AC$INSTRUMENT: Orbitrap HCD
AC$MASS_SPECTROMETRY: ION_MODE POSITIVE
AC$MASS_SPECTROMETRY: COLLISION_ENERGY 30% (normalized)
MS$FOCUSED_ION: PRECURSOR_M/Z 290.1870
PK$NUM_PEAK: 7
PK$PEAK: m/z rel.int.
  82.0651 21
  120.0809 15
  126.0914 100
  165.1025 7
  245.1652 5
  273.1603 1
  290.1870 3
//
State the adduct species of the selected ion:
[M+H]+
Precursor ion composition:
C16H24N3O2+
Label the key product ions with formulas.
245.1652 C15H21N2O+, 165.1025 C9H13N2O+, 126.0914 C7H12NO+, 120.0809 C8H10N+, 82.0651 C5H8N+
Determine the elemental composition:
C16H23N3O2
What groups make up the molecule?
amide, secondary amine, benzene ring, pyrrolidine
2D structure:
C(=O)(CCC1CCNC1)NC(Cc1ccccc1)C(N)=O
Compound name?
3-phenyl-2-[3-(pyrrolidin-3-yl)propanamido]propanamide
